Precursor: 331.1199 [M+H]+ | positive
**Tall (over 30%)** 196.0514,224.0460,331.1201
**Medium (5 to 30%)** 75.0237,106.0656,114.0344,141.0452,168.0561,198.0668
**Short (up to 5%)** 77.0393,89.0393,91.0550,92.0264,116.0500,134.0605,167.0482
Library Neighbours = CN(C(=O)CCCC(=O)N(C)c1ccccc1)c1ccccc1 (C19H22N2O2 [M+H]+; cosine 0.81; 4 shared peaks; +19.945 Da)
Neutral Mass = 330.1117
Formula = C19H14N4O2
Precursor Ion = C19H15N4O2+
Smiles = Cc1ccc(NC(=O)c2cccc(Oc3cnc(C#N)cn3)c2)cc1
Instrument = Bruker timsTOF Pro 2
Collision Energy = 20/40/60 eV combined
Ccs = 190.1
